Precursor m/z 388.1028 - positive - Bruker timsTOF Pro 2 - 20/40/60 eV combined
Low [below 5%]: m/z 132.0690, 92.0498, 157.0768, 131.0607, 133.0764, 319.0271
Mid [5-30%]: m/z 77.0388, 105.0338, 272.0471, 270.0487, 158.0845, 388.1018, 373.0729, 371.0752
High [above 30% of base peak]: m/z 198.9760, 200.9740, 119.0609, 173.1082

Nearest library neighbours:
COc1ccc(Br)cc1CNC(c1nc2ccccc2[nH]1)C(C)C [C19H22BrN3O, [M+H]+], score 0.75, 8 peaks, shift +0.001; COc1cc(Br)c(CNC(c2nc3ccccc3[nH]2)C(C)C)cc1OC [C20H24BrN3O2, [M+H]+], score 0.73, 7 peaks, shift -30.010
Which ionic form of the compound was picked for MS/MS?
[M+H]+
Neutral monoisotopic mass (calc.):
387.0946
Proposed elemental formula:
C19H22BrN3O
Elucidated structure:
COc1ccc(CNC(c2nc3ccccc3[nH]2)C(C)C)cc1Br
